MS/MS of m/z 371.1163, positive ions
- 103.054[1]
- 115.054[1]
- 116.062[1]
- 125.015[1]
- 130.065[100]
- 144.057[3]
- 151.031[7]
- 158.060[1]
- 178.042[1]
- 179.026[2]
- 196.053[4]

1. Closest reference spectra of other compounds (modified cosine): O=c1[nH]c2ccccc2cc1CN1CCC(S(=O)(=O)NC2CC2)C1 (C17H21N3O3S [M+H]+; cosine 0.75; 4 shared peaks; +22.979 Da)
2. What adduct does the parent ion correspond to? [M+H]+
3. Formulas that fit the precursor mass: C20H19ClN2O3 (+1.6 ppm), C14H23FO8S (-2.0 ppm), C14H21ClF2N2O5 (-4.5 ppm), C18H23FO3S2 (+4.8 ppm); 62 CHNOPSFCl formulas within 5 ppm
4. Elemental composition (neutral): C20H19ClN2O3
5. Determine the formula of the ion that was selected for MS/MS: C20H20ClN2O3+
6. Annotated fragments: 196.053 C10H11ClNO+, 151.031 C9H8Cl+, 130.065 C9H8N+
7. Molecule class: Organic acids and derivatives > Carboxylic acids and derivatives > Amino acids, peptides, and analogues
8. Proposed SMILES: O=C(O)CC(CNC(=O)Cc1c[nH]c2ccccc12)c1ccc(Cl)cc1
9. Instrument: Orbitrap ID-X
10. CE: NCE 60
